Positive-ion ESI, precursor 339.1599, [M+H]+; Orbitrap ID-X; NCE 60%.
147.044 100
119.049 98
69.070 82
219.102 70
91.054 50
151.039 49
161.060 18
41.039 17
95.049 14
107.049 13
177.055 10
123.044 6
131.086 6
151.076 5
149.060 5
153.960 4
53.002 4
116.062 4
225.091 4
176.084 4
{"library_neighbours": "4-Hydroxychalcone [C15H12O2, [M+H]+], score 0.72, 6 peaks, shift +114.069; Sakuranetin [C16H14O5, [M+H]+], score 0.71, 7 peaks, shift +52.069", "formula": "C21H22O4", "fragments": "219.102 C13H15O3+; 161.060 C10H9O2+; 151.039 C8H7O3+; 147.044 C9H7O2+; 119.049 C8H7O+; 91.054 C7H7+; 69.070 C5H9+; 41.039 C3H5+", "rdbe": "11", "class": "Flavans", "np_class": "Shikimates and Phenylpropanoids; Flavonoids", "smiles": "COc1cc2c(cc1CC=C(C)C)C(=O)CC(c1ccc(O)cc1)O2", "name": "Bavachinin", "main_family": "Fabaceae"}
